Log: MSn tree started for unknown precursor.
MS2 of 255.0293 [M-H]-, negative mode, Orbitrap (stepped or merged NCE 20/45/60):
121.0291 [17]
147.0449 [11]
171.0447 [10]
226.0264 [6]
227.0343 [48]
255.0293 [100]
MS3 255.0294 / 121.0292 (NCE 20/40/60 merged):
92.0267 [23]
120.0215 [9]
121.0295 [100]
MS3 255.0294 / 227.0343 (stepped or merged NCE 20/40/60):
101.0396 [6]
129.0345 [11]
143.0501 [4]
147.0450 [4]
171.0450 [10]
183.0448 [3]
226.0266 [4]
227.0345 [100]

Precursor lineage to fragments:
C14H7O5-, minus C7H2O3 gives C7H5O2-
C14H7O5-, minus CO gives C13H7O4-
FORMULA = C14H8O5
CLASS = Anthracenes / Anthraquinones
SMILES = O=C1c2ccccc2C(=O)c2c(O)c(O)cc(O)c21
NAME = Purpurin
MAIN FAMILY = Rubiaceae
